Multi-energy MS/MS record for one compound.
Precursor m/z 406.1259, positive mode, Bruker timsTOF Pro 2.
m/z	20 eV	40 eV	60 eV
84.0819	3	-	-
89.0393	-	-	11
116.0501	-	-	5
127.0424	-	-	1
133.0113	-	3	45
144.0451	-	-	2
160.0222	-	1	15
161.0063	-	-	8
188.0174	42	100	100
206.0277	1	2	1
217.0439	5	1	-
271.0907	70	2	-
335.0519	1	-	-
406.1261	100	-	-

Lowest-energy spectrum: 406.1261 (C19H24N3O3S2+) on top. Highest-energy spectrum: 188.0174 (C10H6NOS+) on top.
Adduct	[M+H]+
Formula	C19H23N3O3S2
Name	1-(5-phenyl-1,3-thiazole-4-carbonyl)-4-(pyrrolidine-1-sulfonyl)piperidine
Smiles	O=C(c1ncsc1-c1ccccc1)N1CCC(S(=O)(=O)N2CCCC2)CC1
